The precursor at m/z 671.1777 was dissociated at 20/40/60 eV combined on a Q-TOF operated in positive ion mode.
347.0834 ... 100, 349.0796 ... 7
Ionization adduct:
[2M+Na]+
Chemical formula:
C15H17FN2O3S
Which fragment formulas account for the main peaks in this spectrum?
347.0834 C15H17FN2NaO3S+
